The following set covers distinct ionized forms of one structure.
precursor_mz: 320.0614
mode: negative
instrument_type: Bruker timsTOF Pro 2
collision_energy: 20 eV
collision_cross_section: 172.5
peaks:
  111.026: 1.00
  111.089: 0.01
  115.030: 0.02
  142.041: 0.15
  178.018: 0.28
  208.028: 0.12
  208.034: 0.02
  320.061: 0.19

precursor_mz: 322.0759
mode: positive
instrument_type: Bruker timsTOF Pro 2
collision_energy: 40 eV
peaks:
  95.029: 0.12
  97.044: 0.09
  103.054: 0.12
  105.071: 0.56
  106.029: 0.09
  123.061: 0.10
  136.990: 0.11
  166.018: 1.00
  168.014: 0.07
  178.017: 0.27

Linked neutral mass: 321.0687 from 320.0614 as [M-H]-; 321.0686 from 322.0759 as [M+H]+
Assigned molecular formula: C15H13ClFN3O2. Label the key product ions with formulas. from the [M-H]- precursor, 208.028 C9H7ClN3O-, 142.041 C8H4N3-, 111.026 C6H4FO-. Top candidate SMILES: N#Cc1cnc(NCC(O)COc2ccc(F)cc2)c(Cl)c1.
